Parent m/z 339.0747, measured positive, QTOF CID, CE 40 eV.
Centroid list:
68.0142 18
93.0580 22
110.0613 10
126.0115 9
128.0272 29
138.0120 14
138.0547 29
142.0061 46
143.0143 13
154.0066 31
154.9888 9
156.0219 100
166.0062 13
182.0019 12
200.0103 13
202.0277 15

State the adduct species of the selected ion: [M+H]+
What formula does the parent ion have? C15H16ClN2O5+
What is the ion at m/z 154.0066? C7H5ClNO+
Name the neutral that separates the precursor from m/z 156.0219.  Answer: C8H9NO4
Q: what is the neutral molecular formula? C15H15ClN2O5
Structure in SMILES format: c1(OCC(=O)O)ccc(NC(=O)c2cc(C(C)C)no2)cc1Cl
